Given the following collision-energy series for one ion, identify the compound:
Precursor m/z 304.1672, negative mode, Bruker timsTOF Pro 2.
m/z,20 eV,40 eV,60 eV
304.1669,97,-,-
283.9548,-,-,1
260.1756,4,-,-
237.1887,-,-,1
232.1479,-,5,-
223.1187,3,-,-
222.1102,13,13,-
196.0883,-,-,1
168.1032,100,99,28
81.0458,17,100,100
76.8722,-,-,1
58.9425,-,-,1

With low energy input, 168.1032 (C9H14NO2-) is the prominent product ion; with high energy input, 81.0458 (C4H5N2-) is.
Identify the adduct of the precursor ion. [M-H]-. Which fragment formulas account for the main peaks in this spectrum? 168.1032 C9H14NO2-, 81.0458 C4H5N2-. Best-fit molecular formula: C16H23N3O3. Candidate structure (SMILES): Cc1cnn(CCC(=O)N2CCC(C(=O)O)C3CCCC32)c1.
